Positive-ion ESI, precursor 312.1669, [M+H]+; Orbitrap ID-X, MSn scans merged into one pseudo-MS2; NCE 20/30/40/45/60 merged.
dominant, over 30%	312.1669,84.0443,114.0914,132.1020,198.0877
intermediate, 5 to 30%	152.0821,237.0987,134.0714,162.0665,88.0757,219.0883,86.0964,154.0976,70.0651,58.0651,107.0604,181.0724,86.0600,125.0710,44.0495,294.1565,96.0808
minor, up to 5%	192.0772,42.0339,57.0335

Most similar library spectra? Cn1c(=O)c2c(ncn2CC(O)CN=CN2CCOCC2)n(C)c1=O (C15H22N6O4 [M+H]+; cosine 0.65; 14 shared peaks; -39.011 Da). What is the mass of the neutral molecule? 311.1594. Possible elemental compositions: C13H27ClFN3S (-0.6 ppm), C13H21N5O4 (+0.9 ppm), C11H23F2N5OS (+1.6 ppm), C10H22FN5O5 (-2.8 ppm); 10 CHNOPSFCl formulas within 5 ppm. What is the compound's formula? C13H21N5O4. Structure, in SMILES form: c1nc2c(c(=O)n(C)c(=O)n2C)n1CC(O)CN(C)CCO. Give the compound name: Xanthinol.
